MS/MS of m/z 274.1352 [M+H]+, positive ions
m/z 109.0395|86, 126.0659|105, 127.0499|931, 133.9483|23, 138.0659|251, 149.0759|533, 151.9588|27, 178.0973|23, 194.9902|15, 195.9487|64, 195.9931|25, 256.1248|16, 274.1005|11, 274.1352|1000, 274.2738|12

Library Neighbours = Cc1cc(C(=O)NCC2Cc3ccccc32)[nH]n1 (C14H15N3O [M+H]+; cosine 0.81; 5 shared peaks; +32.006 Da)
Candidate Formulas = C7H18ClF2N7 (-0.4 ppm), C15H16FN3O (+0.7 ppm), C17H20ClN (-1.8 ppm), C12H17F2N3O2 (-3.5 ppm), C18H15N3 (+4.9 ppm); 6 CHNOPSFCl formulas within 5 ppm
Formula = C15H16FN3O
Precursor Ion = C15H17FN3O+
Fragments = 149.0759 C10H10F+, 138.0659 C6H8N3O+, 126.0659 C5H8N3O+, 109.0395 C5H5N2O+
Smiles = c1c(C(=O)N2CCCC2c2ccc(F)cc2)ncn1C
Instrument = Orbitrap ID-X
Collision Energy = 20% (normalized)
